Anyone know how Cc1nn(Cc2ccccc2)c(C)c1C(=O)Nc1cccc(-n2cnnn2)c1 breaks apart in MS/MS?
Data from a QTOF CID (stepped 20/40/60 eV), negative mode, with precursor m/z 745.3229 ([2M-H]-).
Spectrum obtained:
131.0474 20
158.0354 109
344.1515 357
372.1576 999 C20H18N7O-
